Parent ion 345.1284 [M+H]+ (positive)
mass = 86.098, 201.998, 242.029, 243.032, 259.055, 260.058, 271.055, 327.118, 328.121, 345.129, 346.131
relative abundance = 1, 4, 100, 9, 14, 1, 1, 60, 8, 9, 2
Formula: C15H21FN2O4S
Smiles: CCCC(O)CNC(=O)c1ccc(F)c(S(=O)(=O)NC2CC2)c1
Instrument: Bruker timsTOF Pro 2
Collision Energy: 20 eV
Ccs: 186.3
